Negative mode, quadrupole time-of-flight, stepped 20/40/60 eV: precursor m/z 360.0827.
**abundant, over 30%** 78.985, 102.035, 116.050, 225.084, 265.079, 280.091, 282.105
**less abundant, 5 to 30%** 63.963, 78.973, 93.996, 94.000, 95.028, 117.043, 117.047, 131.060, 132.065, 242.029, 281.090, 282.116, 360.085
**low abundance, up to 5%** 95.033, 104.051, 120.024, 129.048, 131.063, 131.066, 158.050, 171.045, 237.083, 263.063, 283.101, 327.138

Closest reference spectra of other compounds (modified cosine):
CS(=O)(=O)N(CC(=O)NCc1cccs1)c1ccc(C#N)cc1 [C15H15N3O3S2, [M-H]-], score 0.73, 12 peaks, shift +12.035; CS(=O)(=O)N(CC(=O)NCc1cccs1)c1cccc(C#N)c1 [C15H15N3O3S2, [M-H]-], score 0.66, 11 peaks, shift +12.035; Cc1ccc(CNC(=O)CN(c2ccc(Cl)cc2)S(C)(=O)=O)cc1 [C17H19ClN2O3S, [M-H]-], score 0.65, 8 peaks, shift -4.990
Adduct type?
[M-H]-
Candidate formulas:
C17H16FN3O3S (+0.9 ppm), C10H16FN9OS2 (-1.0 ppm), C17H11N7O3 (-6.5 ppm), C14H20NO8P (-7.4 ppm); 110 CHNOPSFCl formulas within 10 ppm
Which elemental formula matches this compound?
C17H16FN3O3S
Write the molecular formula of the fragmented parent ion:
C17H15FN3O3S-
Putative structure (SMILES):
CS(=O)(=O)N(CC(=O)NCc1ccc(F)cc1)c1ccc(C#N)cc1
